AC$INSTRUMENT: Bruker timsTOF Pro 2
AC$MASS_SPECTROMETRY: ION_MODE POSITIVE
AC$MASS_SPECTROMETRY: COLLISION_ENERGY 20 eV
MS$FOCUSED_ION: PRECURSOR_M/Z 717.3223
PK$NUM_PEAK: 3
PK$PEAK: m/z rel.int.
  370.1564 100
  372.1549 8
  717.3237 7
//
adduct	[2M+Na]+
neutral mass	347.1667
formula	C18H25N3O2S
